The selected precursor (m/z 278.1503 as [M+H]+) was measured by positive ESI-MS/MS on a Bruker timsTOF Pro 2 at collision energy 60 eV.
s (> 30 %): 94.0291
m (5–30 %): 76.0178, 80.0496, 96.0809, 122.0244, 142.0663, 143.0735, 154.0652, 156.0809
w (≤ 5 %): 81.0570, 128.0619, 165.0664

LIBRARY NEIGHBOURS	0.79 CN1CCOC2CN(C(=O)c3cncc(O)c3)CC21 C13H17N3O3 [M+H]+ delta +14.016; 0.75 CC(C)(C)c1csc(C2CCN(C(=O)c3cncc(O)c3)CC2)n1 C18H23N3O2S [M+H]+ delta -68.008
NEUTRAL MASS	277.1426
FORMULA	C14H19N3O3
GROUPS	amide, tertiary amine, pyridine, piperidine, morpholine
SMILES	CN1CCC2OCCN(C(=O)c3cncc(O)c3)C2C1
